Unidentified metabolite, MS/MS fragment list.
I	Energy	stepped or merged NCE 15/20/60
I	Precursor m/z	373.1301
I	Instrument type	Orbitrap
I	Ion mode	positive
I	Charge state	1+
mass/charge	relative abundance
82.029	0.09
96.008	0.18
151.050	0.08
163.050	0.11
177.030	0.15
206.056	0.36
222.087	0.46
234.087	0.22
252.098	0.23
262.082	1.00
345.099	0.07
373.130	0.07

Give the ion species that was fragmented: [M+H]+
Mass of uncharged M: 372.1234
Write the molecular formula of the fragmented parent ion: C18H18FN4O4+
Formula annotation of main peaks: 262.082 C12H12N3O4+, 222.087 C10H12N3O3+, 206.056 C9H8N3O3+
Any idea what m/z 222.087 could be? C10H12N3O3+
Best-fit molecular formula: C18H17FN4O4
Compute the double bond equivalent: 12
Elucidated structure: CCOc1ccnc2c1c(=O)n(CC(=O)Nc1ccccc1F)c(=O)n2C
